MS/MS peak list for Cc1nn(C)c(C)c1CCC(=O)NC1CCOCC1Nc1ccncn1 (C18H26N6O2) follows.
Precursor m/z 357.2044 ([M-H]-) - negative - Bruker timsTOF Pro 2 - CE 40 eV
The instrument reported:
│ ProductMz │ Height │ Ion │
│ 193.110 │ 100 │ C9H13N4O- │
│ 146.076 │ 2 │  │
│ 146.073 │ 2 │ C8H8N3- │
│ 120.057 │ 18 │ C6H6N3- │
│ 108.057 │ 3 │ C5H6N3- │
│ 94.042 │ 15 │ C4H4N3- │
